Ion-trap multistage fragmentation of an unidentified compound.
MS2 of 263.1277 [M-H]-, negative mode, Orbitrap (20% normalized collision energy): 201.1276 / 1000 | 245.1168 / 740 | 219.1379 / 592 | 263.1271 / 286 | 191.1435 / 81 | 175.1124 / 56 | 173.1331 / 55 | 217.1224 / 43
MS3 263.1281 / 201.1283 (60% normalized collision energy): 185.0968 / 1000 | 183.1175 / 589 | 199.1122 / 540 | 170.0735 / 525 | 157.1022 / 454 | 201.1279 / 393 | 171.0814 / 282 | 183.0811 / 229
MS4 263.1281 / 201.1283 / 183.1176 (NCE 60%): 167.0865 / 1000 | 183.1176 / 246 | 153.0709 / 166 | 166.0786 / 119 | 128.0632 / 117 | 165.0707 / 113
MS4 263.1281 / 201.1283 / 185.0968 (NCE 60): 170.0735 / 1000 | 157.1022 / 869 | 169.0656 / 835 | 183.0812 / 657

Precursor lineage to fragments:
C15H19O4-, minus CH2O3 gives C14H17O-, minus H2O gives C14H15-
C15H19O4-, minus CH2O3 gives C14H17O-, minus CH4 gives C13H13O-
Question: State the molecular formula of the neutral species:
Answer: C15H20O4
Question: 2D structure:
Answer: CC1=C2CC(C)(C)CC2C(O)C2=C(C1)C(=O)OC2O
Question: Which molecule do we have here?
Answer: Blennin B
